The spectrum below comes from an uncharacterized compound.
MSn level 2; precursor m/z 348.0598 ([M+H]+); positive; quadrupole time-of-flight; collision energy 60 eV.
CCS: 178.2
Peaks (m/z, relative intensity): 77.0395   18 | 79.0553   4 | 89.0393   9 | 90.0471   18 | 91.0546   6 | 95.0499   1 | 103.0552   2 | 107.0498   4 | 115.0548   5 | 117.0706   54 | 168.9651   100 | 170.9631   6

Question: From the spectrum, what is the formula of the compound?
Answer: C17H18BrNO2
Question: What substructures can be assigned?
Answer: amide; benzene ring; aryl bromide
Question: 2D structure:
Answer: CCC(NC(=O)COc1ccccc1)c1ccc(Br)cc1
